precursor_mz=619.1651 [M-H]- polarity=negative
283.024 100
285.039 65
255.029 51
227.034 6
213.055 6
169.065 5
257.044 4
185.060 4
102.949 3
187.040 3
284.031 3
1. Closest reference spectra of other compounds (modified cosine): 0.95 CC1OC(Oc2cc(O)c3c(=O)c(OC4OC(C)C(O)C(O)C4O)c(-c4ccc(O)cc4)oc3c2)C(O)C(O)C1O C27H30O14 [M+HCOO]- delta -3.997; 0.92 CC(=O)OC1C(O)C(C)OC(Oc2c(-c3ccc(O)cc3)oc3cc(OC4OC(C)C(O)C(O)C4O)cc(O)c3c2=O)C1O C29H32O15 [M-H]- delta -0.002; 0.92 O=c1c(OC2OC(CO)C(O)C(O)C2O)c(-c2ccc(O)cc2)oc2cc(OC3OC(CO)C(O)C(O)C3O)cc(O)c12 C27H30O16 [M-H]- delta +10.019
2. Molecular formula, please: C29H32O15
3. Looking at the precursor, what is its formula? C29H31O15-
4. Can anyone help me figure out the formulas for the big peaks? 285.039 C15H9O6-; 284.031 C15H8O6-; 283.024 C15H7O6-; 257.044 C14H9O5-; 255.029 C14H7O5-
5. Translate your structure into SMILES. CC(=O)OC1C(C)OC(Oc2c(-c3ccc(O)cc3)oc3cc(OC4OC(C)C(O)C(O)C4O)cc(O)c3c2=O)C(O)C1O
6. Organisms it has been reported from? Epimedium sutchuenense, Dryopteris crassirhizoma
7. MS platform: Orbitrap ID-X
8. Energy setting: NCE 60
